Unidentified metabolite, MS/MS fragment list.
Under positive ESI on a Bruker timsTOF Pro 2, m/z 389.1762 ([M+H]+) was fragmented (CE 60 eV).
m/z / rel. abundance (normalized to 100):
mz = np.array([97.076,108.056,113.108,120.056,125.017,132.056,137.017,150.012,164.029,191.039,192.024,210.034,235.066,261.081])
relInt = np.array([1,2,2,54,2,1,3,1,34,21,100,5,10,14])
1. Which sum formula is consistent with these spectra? C18H24N6O2S
2. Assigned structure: CC(C(=O)NC1CC1)N1CCN(C(=O)c2csc(-c3cnn(C)c3)n2)CC1
